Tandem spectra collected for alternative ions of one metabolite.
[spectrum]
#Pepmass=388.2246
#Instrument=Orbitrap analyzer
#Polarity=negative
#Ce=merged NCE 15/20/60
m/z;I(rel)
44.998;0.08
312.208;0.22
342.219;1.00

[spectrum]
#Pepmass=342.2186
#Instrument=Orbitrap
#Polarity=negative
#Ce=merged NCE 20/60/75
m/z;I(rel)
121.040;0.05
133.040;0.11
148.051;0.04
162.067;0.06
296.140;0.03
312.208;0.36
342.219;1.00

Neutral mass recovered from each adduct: 343.2264 from 388.2246 as [M+HCOO]-; 343.2259 from 342.2186 as [M-H]-.
1. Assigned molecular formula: C20H29N3O2
2. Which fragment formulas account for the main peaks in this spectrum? from the [M-H]- precursor, 312.208 C19H26N3O-, 162.067 C8H8N3O-, 148.051 C7H6N3O-, 133.040 C7H5N2O-, 121.040 C6H5N2O-
3. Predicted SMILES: CN(CC12CC3CC(CC(C3)C1)C2)C(=O)c1cn[nH]c1C1CCOC1
